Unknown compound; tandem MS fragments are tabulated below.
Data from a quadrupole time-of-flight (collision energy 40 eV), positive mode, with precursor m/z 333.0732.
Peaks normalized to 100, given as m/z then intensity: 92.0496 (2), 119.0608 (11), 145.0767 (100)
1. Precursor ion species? [M+H]+
2. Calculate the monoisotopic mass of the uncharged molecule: 332.0653
3. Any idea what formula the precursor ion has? C16H17N2O2S2+
4. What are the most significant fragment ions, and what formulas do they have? 145.0767 C9H9N2+; 119.0608 C7H7N2+
5. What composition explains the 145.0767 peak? C9H9N2+
6. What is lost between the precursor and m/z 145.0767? C7H8O2S2
7. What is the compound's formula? C16H16N2O2S2
8. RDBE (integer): 10
9. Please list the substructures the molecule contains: sulfone; thioether; benzene ring; pyridine; imidazole
10. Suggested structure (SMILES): Cc1cccn2cc(CSc3ccccc3S(C)(=O)=O)nc12
